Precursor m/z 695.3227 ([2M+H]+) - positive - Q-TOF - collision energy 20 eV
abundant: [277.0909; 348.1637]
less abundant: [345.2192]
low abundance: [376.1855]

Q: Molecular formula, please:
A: C14H20F3N5O2
Q: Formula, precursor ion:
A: C28H41F6N10O4+
Q: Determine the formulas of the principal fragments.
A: 348.1637 C14H21F3N5O2+, 277.0909 C10H12F3N4O2+
Q: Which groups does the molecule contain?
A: amide; urea; pyrrolidine; pyrazole; trifluoromethyl
Q: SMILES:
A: c1cn(CC(F)(F)F)nc1NC(=O)NC(C)(C)C(=O)N1CCCC1
